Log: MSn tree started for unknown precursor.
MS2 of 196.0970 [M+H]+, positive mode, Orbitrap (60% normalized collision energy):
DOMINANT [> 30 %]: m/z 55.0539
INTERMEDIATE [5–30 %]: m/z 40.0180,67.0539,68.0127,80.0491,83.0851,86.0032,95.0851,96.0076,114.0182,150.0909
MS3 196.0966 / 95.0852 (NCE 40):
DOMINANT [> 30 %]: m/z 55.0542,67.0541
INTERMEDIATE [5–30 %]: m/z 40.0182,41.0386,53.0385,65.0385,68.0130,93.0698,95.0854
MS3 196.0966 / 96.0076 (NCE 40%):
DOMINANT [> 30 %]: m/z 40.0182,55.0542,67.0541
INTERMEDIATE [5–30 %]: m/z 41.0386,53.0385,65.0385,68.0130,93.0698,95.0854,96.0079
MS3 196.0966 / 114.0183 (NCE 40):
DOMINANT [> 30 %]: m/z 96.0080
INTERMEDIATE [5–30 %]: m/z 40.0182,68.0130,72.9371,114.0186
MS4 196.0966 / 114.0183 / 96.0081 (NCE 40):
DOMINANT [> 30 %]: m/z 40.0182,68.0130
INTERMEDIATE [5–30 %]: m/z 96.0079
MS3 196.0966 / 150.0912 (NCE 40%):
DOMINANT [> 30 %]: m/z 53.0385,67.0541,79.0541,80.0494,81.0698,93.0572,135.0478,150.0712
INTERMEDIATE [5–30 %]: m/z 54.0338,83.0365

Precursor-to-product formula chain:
C10H14NO3+, minus C6H12O gives C4H2NO2+
C10H14NO3+, minus C6H10 gives C4H4NO3+, minus H2O gives C4H2NO2+
C10H14NO3+, minus CH2O2 gives C9H12NO+
1. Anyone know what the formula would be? C10H13NO3
2. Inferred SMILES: O=C(O)c1coc(C2CCCCC2)n1
